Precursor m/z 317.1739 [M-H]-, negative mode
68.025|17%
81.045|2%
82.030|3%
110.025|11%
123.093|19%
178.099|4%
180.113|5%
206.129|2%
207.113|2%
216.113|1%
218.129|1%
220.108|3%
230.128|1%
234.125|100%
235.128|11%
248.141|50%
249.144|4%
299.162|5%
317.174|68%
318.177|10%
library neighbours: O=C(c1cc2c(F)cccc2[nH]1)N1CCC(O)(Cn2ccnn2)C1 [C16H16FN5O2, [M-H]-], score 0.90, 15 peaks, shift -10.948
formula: C15H22N6O2
smiles: CC(C)(C)c1cc(C(=O)N2CCC(O)(Cn3ccnn3)C2)[nH]n1
instrument: Bruker timsTOF Pro 2
collision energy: stepped 20/40/60 eV
ccs: 179.1
